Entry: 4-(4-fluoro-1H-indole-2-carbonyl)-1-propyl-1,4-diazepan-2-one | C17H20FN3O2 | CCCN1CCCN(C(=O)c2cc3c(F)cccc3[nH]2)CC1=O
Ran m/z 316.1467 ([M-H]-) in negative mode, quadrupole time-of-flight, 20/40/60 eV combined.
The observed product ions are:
113.027   4 C8H3N-
114.035   4 C8H4N-
133.033   35 C8H4FN-
134.041   25 C8H5FN-
161.029   14 C9H4FNO-
189.047   4 C10H6FN2O-
216.034   40 C11H5FN2O2-
219.093   5 C12H12FN2O-
316.147   100 C17H19FN3O2-
Ion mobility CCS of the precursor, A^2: 177.1
